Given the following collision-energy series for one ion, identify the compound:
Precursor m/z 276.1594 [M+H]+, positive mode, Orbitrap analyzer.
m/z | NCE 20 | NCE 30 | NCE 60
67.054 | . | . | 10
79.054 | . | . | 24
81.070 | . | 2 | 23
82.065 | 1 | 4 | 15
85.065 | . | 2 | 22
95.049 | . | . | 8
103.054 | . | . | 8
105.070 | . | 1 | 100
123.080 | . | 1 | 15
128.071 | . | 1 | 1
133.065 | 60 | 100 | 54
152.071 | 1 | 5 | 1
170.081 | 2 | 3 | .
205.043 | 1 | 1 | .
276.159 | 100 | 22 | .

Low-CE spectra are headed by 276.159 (C16H22NO3+); high-CE spectra are headed by 105.070 (C8H9+).
- Peak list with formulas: 133.065 C9H9O+, 105.070 C8H9+, 85.065 C5H9O+, 82.065 C5H8N+, 81.070 C6H9+, 79.054 C6H7+
- What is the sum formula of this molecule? C16H21NO3
- Connectivity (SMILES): Cc1cccc(C(=O)N2CCC(CC(=O)O)CC2)c1C
